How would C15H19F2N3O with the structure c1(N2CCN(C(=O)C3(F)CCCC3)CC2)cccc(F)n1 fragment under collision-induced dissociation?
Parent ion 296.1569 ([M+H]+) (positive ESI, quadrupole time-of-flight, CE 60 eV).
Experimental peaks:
96.025 ... 100 C5H3FN+
139.067 ... 80
95.050 ... 30 C6H7O+
137.052 ... 21
166.079 ... 14
113.052 ... 13
165.083 ... 13
149.052 ... 8
125.052 ... 8
112.057 ... 8
151.067 ... 7 C8H8FN2+
76.019 ... 7 C5H2N+
93.045 ... 6
92.050 ... 5 C6H6N+
119.061 ... 5 C7H7N2+
67.055 ... 5 C5H7+
Collision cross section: 166.2
